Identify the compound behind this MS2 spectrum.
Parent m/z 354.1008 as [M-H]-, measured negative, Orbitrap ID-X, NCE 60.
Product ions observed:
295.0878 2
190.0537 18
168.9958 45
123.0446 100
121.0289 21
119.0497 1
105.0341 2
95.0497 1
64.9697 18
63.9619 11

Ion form [M-H]-; neutral M computed as 354.1008 + 1.0073 = 355.1081.
Accurate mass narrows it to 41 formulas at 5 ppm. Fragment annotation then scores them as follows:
C11H22ClN5O4S -0.1 ppm, 100%
C10H22N5O5PS +0.4 ppm, 100%
C16H21NO6S -2.5 ppm, 100%
C14H20F3NO4S +4.4 ppm, 100%
Fragment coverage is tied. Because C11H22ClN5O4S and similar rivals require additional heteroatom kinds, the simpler C16H21NO6S is chosen (-2.5 ppm; RDBE 7).
Product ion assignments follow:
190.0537 C7H12NO3S-, loss of C9H8O3
168.9958 C7H5O3S-, loss of C9H15NO3
123.0446 C7H7O2-, loss of C9H13NO4S
121.0289 C7H5O2-, loss of C9H15NO4S
64.9697 HO2S-, loss of C16H19NO4
Fragment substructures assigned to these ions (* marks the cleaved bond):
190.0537 *S(=O)(=O)N1CCC2(CCO2)CC1
168.9958 *c1ccc(OC)c(S(*)(=O)=O)c1
Best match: COc1ccc(CC(=O)O)cc1S(=O)(=O)N1CCC2(CCO2)CC1 [C16H21NO6S]
